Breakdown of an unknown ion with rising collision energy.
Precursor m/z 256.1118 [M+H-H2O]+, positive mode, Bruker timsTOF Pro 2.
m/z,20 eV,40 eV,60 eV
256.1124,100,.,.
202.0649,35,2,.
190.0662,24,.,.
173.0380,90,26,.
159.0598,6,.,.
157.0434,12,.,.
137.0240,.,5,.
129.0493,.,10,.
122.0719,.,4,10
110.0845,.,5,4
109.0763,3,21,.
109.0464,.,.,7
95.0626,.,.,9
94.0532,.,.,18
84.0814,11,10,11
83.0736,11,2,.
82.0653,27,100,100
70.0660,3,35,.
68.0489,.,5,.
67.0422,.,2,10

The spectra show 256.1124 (C11H18N3O2S+) as the strongest signal at low energy, with 82.0653 (C5H8N+) taking its place at high energy.
1. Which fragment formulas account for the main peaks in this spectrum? 202.0649 C7H12N3O2S+; 190.0662 C6H12N3O2S+; 173.0380 C6H9N2O2S+; 157.0434 C6H9N2OS+; 109.0763 C6H9N2+; 94.0532 C5H6N2+; 84.0814 C5H10N+; 83.0736 C5H9N+
2. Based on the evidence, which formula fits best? C11H19N3O3S
3. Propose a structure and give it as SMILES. CC(C)c1nc(S(=O)(=O)NCC(O)C2CC2)c[nH]1
